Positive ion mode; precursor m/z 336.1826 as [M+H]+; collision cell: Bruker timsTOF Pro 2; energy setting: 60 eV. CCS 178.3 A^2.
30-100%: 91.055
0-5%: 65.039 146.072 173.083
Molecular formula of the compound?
C19H21N5O
Structure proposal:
N#Cc1cccnc1NCCNC(=O)C1CCN1Cc1ccccc1
